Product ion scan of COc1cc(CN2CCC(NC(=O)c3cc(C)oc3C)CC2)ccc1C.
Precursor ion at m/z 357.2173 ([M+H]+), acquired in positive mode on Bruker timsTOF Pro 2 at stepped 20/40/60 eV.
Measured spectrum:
77.039 68
79.054 51
91.054 63
92.062 30
103.055 75
105.070 113
120.058 104
123.044 66
135.081 999
357.218 505
CCS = 191.6
